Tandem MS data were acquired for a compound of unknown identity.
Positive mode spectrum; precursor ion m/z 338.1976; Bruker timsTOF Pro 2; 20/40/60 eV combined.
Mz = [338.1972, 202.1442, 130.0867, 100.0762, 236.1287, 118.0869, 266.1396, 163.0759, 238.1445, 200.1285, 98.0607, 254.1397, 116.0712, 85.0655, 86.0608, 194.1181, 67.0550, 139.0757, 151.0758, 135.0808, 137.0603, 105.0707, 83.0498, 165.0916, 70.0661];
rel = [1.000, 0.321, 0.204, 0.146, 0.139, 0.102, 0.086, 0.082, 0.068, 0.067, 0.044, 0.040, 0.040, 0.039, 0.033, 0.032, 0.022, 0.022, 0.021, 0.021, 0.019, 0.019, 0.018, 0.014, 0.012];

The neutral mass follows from [M+H]+ as 338.1976 - 1.0073 = 337.1903 Da.
22 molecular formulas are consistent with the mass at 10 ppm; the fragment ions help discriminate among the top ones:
C11H27N7O3S +2.1 ppm, 68%
C18H27NO5 +4.2 ppm, 92%
C12H28N5O4P +7.2 ppm, 82%
C11H24FN7O4 +8.7 ppm, 81%
Chosen: C18H27NO5. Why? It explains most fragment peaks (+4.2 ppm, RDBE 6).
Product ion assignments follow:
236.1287 C13H18NO3+, loss of C5H10O2
202.1442 C10H20NO3+, loss of C8H8O2
130.0867 C6H12NO2+, loss of C12H16O3
118.0869 C5H12NO2+, loss of C13H16O3
100.0762 C5H10NO+, loss of C13H18O4
Parts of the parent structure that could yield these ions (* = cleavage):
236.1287 *CC(O)CN1CCOc2cc(OC)ccc2C1
Identified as COc1ccc2c(c1)OCCN(CC(O)COC1CCOCC1)C2 (molecular formula C18H27NO5).
